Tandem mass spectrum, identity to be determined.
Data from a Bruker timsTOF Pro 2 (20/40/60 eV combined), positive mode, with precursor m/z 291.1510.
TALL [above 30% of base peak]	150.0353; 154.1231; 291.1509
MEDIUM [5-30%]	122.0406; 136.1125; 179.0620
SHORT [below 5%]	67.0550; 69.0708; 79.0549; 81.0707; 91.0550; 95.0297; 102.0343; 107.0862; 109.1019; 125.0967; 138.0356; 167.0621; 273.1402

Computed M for [M+H]+: 291.1510 - 1.0073 = 290.1437
Tolerance 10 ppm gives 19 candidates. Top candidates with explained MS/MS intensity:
C16H19FN2O2 +2.3 ppm, 100%
C19H18N2O +6.2 ppm, 95%
C11H22N4O3S +8.5 ppm, 80%
Assigning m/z 122.0406 as C7H5FN+ works for C16H19FN2O2; the same peak has no subformula in C19H18N2O.
Since C16H19FN2O2 explains more fragment intensity than any rival, it was chosen (+2.3 ppm, RDBE 8).
Explained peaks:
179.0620 C9H8FN2O+, loss of C7H12O
154.1231 C9H16NO+, loss of C7H4FNO
150.0353 C8H5FNO+, loss of C8H15NO
136.1125 C9H14N+, loss of C7H6FNO2
122.0406 C7H5FN+, loss of C9H15NO2
Fragmentation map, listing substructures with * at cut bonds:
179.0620 *CN(*)Cc1nc2cc(F)ccc2o1
154.1231 *CN1CCC(O)C12CCCC2
150.0353 *Cc1nc2cc(F)ccc2o1
136.1125 *CN1CCC(*)C12CCCC2
Spectrum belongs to 1-[(5-fluoro-1,3-benzoxazol-2-yl)methyl]-1-azaspiro[4.4]nonan-4-ol (C16H19FN2O2); structure given as OC1CCN(Cc2nc3cc(F)ccc3o2)C12CCCC2.
